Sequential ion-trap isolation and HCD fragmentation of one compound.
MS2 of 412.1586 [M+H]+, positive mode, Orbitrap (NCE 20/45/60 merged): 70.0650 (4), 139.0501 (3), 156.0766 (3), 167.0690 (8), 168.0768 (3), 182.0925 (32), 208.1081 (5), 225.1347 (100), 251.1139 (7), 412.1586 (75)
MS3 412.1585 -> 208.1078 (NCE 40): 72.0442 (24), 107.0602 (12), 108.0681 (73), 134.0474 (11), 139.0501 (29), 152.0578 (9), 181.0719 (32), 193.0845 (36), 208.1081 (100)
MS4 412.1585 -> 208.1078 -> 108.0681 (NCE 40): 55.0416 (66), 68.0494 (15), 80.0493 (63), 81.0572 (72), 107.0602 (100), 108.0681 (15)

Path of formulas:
C18H21F3N5O3+ -(C8H7F3N2O)-> C10H14N3O2+ -(C4H6NO2)-> C6H8N2+
FORMULA	C18H20F3N5O3
SMILES	COc1cc(N2CCN(C(=O)Nc3cccc(C(F)(F)F)c3)CC2)nc(OC)n1
